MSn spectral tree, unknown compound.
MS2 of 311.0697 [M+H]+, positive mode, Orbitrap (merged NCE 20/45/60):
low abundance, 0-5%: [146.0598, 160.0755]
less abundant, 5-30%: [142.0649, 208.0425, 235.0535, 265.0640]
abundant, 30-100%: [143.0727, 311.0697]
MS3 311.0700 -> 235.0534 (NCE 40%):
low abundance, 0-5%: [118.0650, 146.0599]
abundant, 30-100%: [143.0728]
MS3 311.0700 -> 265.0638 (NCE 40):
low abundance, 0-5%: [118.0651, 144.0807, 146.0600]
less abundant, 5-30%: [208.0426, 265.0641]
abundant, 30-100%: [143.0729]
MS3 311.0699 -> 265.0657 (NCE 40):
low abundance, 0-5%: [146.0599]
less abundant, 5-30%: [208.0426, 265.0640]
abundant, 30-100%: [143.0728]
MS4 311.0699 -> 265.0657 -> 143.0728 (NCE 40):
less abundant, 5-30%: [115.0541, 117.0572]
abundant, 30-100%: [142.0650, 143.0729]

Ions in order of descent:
C13H15N2O5S+ -(C2H4O3)-> C11H11N2O2S+
C13H15N2O5S+ -(CH2O2)-> C12H13N2O3S+ -(C2H4NO3S)-> C10H9N+
1. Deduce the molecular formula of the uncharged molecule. C13H14N2O5S
2. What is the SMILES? Cc1ccc(S(=O)(=O)NCC(O)C(=O)O)c2cccnc12
